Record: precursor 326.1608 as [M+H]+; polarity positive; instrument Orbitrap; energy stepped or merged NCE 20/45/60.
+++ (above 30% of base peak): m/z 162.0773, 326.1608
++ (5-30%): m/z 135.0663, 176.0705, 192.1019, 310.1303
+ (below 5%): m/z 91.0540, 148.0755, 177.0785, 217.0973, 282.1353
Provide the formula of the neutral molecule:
C17H19N5O2
Structure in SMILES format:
COc1cc2c(cc1OC)CN(c1ccc3nnc(C)n3n1)CC2
